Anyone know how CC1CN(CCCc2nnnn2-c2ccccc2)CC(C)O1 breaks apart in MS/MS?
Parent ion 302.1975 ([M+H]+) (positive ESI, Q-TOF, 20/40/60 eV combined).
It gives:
92.0499/0.09 <C6H6N+> | 110.0968/0.06 <C7H12N+> | 119.0607/0.06 | 128.1074/0.45 <C7H14NO+> | 131.0610/0.18 | 133.0765/0.07 | 154.1233/0.18 <C9H16NO+> | 156.1390/0.27 <C9H18NO+> | 159.0922/1.00 | 161.1081/0.07 | 183.1499/0.06 | 302.1983/0.34 <C16H24N5O+>
Collision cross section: 174.3
